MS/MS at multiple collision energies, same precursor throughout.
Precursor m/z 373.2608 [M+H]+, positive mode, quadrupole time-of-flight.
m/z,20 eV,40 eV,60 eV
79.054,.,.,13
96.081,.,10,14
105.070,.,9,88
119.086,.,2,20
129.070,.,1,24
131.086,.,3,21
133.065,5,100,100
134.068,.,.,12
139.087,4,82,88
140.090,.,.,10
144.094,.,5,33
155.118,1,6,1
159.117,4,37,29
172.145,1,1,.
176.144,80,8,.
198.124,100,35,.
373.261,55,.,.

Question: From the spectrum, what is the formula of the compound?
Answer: C21H32N4O2
Question: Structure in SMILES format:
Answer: O=C(NC1CCN(CC(=O)NC)CC1)N1CCCC1c1cccc(C)c1C
